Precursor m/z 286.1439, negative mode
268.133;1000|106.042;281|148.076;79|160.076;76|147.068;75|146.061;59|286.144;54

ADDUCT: [M-H]-
CANDIDATE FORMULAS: C10H18FN7O2 (+2.0 ppm), C17H21NO3 (-3.4 ppm), C8H23FN5O3P (-3.8 ppm), C9H23ClFN5O2 (-4.4 ppm); 9 CHNOPSFCl formulas within 5 ppm
FORMULA: C17H21NO3
CLASS: Benzene and substituted derivatives / Phenethylamines
GROUPS: phenol; alcohol; secondary amine; benzene ring
SMILES: CC(NCCc1ccc(O)cc1)C(O)c1ccc(O)cc1
NAME: ritodrine
INSTRUMENT: Orbitrap ID-X
COLLISION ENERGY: 30% (normalized)
